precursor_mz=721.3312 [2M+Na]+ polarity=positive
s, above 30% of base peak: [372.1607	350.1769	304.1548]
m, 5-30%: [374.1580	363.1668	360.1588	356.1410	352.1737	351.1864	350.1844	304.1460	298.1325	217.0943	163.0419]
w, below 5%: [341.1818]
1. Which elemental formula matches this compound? C19H27NO3S
2. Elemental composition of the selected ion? C38H54N2NaO6S2+
3. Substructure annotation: amide, sulfone, benzene ring, pyrrolidine
4. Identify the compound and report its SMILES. CC(C)(CS(C)(=O)=O)C(=O)N1CC(c2ccccc2)C2(CCC2)C1
5. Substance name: 3-methanesulfonyl-2,2-dimethyl-1-{8-phenyl-6-azaspiro[3.4]octan-6-yl}propan-1-one
6. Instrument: Bruker timsTOF Pro 2
7. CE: 40 eV
8. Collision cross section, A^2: 254.4
